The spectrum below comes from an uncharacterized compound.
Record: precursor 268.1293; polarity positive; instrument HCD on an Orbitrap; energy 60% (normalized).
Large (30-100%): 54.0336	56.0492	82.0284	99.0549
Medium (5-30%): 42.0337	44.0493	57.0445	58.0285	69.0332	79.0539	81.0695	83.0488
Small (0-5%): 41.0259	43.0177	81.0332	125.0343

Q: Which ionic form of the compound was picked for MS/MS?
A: [M+H]+
Q: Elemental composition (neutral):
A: C12H17N3O4
Q: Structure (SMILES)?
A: C(NC(=O)Nc1cc(C)no1)C1CC2COCC2O1
Q: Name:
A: rac-1-{[(3aR,6aR)-hexahydrofuro[2,3-c]furan-2-yl]methyl}-3-(3-methyl-1,2-oxazol-5-yl)urea
